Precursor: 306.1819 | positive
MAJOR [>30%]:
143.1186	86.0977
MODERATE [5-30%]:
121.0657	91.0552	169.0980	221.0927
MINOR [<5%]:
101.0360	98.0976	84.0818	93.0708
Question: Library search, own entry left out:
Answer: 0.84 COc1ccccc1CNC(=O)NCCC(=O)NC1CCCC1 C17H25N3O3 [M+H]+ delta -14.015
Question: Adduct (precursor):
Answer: [M+H]+
Question: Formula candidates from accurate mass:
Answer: C16H23N3O3 (+2.2 ppm), C14H25F2N3S (+2.9 ppm), C13H27N3O3S (-8.8 ppm); 15 CHNOPSFCl formulas within 10 ppm
Question: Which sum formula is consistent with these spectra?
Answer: C16H23N3O3
Question: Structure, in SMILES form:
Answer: COc1ccccc1CNC(=O)NCC(=O)N1CCCCC1
Question: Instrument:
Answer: Bruker timsTOF Pro 2
Question: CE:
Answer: stepped 20/40/60 eV
